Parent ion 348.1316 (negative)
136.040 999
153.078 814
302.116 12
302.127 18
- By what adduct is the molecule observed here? [M+HCOO]-
- So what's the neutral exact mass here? 303.1331
- Formulas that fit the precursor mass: C14H17N5O3 (+0.9 ppm), C14H25NO2S2 (+2.4 ppm), C13H22ClN3O3 (-5.2 ppm), C9H23FN3O5P (-8.4 ppm); 29 CHNOPSFCl formulas within 10 ppm
- What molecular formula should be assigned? C14H17N5O3
- Compound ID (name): 3-(1-ethyl-1H-pyrazol-4-yl)-1-[2-(4-nitrophenyl)ethyl]urea
- Can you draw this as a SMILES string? CCn1cc(NC(=O)NCCc2ccc([N+](=O)[O-])cc2)cn1
- Which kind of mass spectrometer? Bruker timsTOF Pro 2
- CE: 20/40/60 eV combined
- CCS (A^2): 184.3
